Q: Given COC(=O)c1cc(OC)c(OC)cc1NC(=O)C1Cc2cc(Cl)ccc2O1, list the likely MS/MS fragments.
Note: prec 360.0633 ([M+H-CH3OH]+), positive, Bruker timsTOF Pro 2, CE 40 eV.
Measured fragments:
strong (>30%): 342.0529 [C18H13ClNO4+] 298.0264 [C16H9ClNO3+] 208.0607 [C10H10NO4+] 206.9848 206.0457 [C10H8NO4+] 181.0057 [C9H6ClO2+] 180.0665 [C9H10NO3+] 153.0104 [C8H6ClO+] 152.0712 [C8H10NO2+] 150.0555 [C8H8NO2+] 149.0477 [C8H7NO2+] 137.0158 [C8H6Cl+] 125.0157 [C7H6Cl+]
medium (5-30%): 326.0212 [C17H9ClNO4+] 165.0427 [C8H7NO3+] 138.0552
